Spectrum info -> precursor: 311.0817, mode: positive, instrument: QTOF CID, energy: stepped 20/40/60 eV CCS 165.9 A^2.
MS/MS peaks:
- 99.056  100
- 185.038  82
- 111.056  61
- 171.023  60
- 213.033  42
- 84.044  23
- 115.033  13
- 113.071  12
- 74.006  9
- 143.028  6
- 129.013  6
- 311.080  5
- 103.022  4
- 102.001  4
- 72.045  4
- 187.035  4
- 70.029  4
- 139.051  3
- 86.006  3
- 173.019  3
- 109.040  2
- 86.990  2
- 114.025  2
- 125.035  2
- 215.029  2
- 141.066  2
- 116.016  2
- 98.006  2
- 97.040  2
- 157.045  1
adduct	[M+H]+
formula	C12H14N4O4S
smiles	Cc1cc(NC(=O)CSCC(=O)Nc2cc(C)on2)no1
